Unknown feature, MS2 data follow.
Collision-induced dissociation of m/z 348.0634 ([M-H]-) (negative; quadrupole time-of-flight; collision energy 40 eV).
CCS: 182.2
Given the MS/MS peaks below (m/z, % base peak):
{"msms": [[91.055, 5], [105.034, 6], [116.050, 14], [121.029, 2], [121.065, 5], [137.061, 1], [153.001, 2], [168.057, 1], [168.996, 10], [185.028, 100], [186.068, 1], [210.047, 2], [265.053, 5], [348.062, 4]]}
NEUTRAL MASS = 349.0708
FRAGMENTS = 185.028 C8H9O3S-; 168.996 C7H5O3S-; 121.065 C8H9O-; 105.034 C7H5O-; 91.055 C7H7-
FORMULA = C13H14F3N3O3S
GROUPS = methoxy, aniline nitrogen, sulfonamide, benzene ring, pyrazole, trifluoromethyl
SMILES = COCc1ccccc1S(=O)(=O)Nc1cnn(CC(F)(F)F)c1
